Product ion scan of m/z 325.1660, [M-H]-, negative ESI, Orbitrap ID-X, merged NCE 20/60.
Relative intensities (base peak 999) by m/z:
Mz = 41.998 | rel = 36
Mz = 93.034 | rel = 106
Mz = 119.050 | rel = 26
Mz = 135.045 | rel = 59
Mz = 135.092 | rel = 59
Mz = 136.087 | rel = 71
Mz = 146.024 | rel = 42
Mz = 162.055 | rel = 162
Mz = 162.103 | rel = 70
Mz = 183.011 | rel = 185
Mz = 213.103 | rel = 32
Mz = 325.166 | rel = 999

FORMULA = C18H22N4O2
SMILES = CC(C)c1nccc(N2CCN(C(=O)c3cccc(O)c3)CC2)n1
